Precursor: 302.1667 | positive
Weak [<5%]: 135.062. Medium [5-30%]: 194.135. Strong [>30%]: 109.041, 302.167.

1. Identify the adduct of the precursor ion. [M+H]+
2. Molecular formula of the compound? C17H20FN3O
3. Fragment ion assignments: 194.135 C12H17FN+; 109.041 C5H5N2O+
4. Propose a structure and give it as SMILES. Cc1[nH]ncc1C(=O)N1CCC(Cc2ccc(F)cc2)CC1
5. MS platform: Bruker timsTOF Pro 2
6. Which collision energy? stepped 20/40/60 eV
7. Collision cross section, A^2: 177.1
